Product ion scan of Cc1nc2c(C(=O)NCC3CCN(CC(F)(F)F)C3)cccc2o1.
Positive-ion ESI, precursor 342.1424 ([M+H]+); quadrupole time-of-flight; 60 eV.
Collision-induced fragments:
77.039 | 3 [C6H5+]; 91.018 | 26; 104.050 | 10; 106.029 | 20 [C6H4NO+];
110.022 | 3 [C3H3F3N+]; 132.045 | 100 [C8H6NO+]; 146.060 | 3; 160.040 | 72 [C9H6NO2+]
